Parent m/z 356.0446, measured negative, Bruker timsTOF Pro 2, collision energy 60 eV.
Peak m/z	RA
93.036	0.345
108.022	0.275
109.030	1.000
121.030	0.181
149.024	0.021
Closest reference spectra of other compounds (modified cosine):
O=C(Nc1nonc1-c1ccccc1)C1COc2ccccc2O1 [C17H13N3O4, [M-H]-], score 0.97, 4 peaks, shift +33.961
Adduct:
[M-H]-
State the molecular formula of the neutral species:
C17H12ClN3O4
How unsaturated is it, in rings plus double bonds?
13
Output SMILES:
O=C(Nc1nonc1-c1ccc(Cl)cc1)C1COc2ccccc2O1
